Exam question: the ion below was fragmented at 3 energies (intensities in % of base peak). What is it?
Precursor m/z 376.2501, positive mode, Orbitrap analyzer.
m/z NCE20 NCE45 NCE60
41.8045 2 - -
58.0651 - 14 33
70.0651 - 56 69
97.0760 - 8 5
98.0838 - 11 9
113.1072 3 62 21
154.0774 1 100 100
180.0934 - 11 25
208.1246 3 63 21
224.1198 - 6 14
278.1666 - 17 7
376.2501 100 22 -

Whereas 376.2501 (C20H31FN5O+) is the most intense fragment under gentle conditions, 154.0774 (C7H9FN3+) prevails under harsh ones.
{"adduct": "[M+H]+", "formula": "C20H30FN5O", "smiles": "c1nc(CC)c(F)c(N2CCC(OCC#CCN3CCN(C)CC3)CC2)n1"}
